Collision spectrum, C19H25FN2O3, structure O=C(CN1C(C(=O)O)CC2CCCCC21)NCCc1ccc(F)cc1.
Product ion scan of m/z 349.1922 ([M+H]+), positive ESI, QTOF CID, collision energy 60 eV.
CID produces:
67.0548 48 C5H7+
79.0548 74 C6H7+
81.0703 78 C6H9+
88.0397 56 C3H6NO2+
103.0546 48 C8H7+
109.1017 63 C8H13+
123.0613 100 C8H8F+
136.1125 96 C9H14N+
Ion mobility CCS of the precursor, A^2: 178.3
